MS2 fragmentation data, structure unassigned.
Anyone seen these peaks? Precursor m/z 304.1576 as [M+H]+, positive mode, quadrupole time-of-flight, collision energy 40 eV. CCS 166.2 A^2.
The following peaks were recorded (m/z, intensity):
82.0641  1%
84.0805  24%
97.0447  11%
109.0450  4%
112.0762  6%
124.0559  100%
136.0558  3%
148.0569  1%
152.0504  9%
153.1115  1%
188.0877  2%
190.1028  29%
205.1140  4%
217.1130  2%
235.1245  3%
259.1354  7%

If [M+H]+ is correct, the neutral compound is 304.1576 - 1.0073 = 303.1503 Da.
21 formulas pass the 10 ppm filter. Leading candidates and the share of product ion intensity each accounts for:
C14H25NO4S -0.3 ppm, 87%
C15H18FN5O +2.6 ppm, 97%
C10H21N7O2S +8.5 ppm, 81%
Unlike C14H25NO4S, C15H18FN5O can explain m/z 97.0447, namely as C6H6F+.
Given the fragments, C15H18FN5O is the most plausible formula (+2.6 ppm; RDBE 9).
Interpretation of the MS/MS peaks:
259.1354 C14H16FN4+, loss of formamide (or NH3 + CO) (CH3NO)
205.1140 C12H14FN2+, loss of C3H5N3O
190.1028 C12H13FN+, loss of C3H6N4O
152.0504 C8H7FNO+, loss of C7H12N4
124.0559 C7H7FN+, loss of C8H12N4O
112.0762 C6H10NO+, loss of C9H9FN4
109.0450 C7H6F+, loss of C8H13N5O; fluorobenzyl
97.0447 C6H6F+, loss of C9H13N5O
84.0805 C5H10N+, loss of C10H9FN4O
Verdict: 2-(4-fluorophenyl)-2-{2-[(1H-1,2,4-triazol-1-yl)methyl]pyrrolidin-1-yl}acetamide, formula C15H18FN5O, SMILES NC(=O)C(c1ccc(F)cc1)N1CCCC1Cn1cncn1.
